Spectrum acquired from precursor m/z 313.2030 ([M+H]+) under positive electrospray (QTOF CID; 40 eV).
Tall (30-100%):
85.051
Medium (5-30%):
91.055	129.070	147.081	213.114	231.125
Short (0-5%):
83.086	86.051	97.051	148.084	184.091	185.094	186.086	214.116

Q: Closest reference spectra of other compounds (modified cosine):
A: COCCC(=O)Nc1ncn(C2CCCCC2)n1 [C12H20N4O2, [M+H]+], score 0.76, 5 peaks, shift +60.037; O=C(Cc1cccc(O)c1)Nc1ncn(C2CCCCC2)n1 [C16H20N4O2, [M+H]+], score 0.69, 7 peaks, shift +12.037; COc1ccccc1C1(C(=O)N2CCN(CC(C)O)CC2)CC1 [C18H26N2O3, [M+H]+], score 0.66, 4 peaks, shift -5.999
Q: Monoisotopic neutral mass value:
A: 312.1950
Q: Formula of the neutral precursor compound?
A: C18H24N4O
Q: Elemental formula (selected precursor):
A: C18H25N4O+
Q: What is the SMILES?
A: O=C(CCCc1ccccc1)Nc1ncn(C2CCCCC2)n1
